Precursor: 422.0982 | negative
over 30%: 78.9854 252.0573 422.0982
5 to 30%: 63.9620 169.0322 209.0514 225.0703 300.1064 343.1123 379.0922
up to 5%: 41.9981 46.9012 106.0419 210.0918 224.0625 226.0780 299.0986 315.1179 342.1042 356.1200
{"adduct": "[M-H]-", "formula": "C22H18FN3O3S", "fragments": "343.1123 C21H14FN3O-, 252.0573 C14H7FN3O-, 226.0780 C13H9FN3-, 209.0514 C13H6FN2-, 169.0322 C8H9O2S-, 78.9854 CH3O2S-, 63.9620 O2S-", "smiles": "Cc1ccc(S(C)(=O)=O)cc1C(=O)Nc1ccc(-c2nc3c(F)cccc3[nH]2)cc1", "name": "N-[4-(4-fluoro-1H-1,3-benzodiazol-2-yl)phenyl]-5-methanesulfonyl-2-methylbenzamide", "instrument": "Orbitrap ID-X", "collision_energy": "merged NCE 20/45/60"}
